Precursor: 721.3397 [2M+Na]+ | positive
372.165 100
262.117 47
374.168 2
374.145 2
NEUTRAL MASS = 349.1750
FORMULA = C16H23N5O4
PRECURSOR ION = C32H46N10NaO8+
FRAGMENTS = 262.117 C11H17N3NaO3+
SMILES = CN1CCN(C(=O)CN2CCOCC2=O)CC1c1nc(C2CC2)no1
NAME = 4-{2-[3-(3-cyclopropyl-1,2,4-oxadiazol-5-yl)-4-methylpiperazin-1-yl]-2-oxoethyl}morpholin-3-one
INSTRUMENT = Bruker timsTOF Pro 2
COLLISION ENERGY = 40 eV
CCS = 248.3
